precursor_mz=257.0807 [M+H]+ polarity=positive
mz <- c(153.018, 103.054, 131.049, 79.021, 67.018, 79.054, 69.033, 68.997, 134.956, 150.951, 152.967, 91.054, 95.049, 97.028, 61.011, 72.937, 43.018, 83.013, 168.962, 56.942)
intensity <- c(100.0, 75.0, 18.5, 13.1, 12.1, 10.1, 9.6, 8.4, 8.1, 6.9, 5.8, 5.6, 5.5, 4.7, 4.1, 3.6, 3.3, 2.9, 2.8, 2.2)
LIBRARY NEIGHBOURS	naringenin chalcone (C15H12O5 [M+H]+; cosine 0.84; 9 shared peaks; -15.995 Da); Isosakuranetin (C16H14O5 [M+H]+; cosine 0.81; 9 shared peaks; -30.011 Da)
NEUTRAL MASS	256.0736
CANDIDATE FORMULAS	C15H12O4 (-0.5 ppm), C6H14FN4O4P (-1.0 ppm), C7H16N2O6S (+2.0 ppm), C8H18ClN2O3P (-3.6 ppm); 15 CHNOPSFCl formulas within 5 ppm
FORMULA	C15H12O4
CLASS	Phenylpropanoids and polyketides / Linear 1,3-diarylpropanoids
NP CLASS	Shikimates and Phenylpropanoids > Flavonoids > Chalcones
GROUPS	ketone; phenol; benzene ring
NAME	Pinocembrin chalcone
SMILES	O=C(C=Cc1ccccc1)c1c(O)cc(O)cc1O
INSTRUMENT	Orbitrap ID-X
COLLISION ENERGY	60% (normalized)
